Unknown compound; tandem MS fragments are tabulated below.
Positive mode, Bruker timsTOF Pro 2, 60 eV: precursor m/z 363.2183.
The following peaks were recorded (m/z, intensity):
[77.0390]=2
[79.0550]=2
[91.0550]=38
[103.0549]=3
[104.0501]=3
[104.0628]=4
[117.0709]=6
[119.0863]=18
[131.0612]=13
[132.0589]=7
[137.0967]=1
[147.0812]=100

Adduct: [M+H]+
Elemental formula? C22H26N4O
Propose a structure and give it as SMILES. CC(C)c1ccc(C(=O)N2CCN(Cc3nc4ccccc4[nH]3)CC2)cc1
